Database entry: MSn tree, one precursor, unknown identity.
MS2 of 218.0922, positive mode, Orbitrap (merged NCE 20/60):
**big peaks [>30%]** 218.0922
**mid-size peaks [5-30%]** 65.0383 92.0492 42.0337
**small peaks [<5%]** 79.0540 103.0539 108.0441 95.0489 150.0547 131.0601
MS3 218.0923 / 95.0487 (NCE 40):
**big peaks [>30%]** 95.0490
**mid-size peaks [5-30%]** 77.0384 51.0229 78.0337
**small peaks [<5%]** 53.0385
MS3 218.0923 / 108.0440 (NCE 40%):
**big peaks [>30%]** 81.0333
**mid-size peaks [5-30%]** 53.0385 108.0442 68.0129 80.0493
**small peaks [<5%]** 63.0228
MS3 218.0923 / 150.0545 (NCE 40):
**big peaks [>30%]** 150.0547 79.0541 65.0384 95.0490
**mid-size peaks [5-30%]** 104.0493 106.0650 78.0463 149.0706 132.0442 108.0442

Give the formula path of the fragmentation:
C11H12N3O2+, minus C5H5N3O gives C6H7O+
Q: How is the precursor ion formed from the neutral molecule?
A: [M+H]+
Q: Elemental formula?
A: C11H11N3O2
Q: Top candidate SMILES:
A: Cc1nc(C)n(-c2ccc(C(=O)O)cc2)n1
